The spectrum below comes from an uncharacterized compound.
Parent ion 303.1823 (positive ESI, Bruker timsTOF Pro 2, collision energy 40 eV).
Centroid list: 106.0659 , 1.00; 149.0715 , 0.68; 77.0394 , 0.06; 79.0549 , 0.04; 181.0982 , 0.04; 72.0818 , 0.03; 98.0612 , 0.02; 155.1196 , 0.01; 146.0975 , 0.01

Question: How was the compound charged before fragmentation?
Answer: [M+H]+
Question: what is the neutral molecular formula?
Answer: C16H22N4O2
Question: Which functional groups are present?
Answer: lactam; urea; pyridine
Question: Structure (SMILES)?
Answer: Cc1ccncc1CNC(=O)NCC1CC(=O)N(C2CC2)C1
